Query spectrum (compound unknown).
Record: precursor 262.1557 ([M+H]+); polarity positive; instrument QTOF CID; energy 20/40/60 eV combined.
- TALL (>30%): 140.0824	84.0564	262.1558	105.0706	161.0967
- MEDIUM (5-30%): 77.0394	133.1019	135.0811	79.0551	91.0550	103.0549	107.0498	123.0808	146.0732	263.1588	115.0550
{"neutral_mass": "261.1477", "precursor_ion": "C14H20N3O2+", "formula": "C14H19N3O2", "smiles": "C(Oc1cc(C)cc(C)c1)C(O)Cn1cc(C)nn1"}
